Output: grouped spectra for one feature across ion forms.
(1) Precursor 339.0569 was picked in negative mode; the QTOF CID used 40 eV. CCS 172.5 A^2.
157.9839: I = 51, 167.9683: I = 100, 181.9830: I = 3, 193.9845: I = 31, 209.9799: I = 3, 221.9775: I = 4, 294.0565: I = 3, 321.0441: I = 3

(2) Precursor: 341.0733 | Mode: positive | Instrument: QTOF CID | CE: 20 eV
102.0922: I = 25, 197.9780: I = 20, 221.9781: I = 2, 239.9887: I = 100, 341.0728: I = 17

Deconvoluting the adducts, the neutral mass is 340.0642 from 339.0569 as [M-H]-; 340.0660 from 341.0733 as [M+H]+.
FORMULA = C15H17ClN2O3S
FRAGMENTS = from the [M+H]+ precursor, 239.9887 C10H7ClNO2S+; 197.9780 C8H5ClNOS+; 102.0922 C5H12NO+
SMILES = CC1COCCN1C(=O)CC1Sc2ccc(Cl)cc2NC1=O
